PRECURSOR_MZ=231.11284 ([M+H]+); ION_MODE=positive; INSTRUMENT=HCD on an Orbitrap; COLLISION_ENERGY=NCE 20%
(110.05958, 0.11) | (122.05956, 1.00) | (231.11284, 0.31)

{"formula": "C13H14N2O2", "precursor_ion": "C13H15N2O2+", "class": "Benzenoids > Benzene and substituted derivatives > Diphenylmethanes", "smiles": "Nc1ccc(O)c(Cc2cc(N)ccc2O)c1", "name": "2,2'-Methylenebis(4-aminophenol)"}
